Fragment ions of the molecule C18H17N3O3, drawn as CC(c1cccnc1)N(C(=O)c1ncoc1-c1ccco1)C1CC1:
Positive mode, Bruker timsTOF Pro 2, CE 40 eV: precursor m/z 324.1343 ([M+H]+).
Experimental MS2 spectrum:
[78.034,9.9] "C5H4N+"|[80.048,2.7] "C5H6N+"|[106.029,49.0] "C6H4NO+"|[106.066,100.0] "C7H8N+"|[107.074,6.0] "C7H9N+"|[134.026,7.4] "C7H4NO2+"|[146.096,2.3] "C10H12N+"|[147.082,2.3]|[162.019,88.2] "C8H4NO3+"
CCS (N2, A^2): 175.3
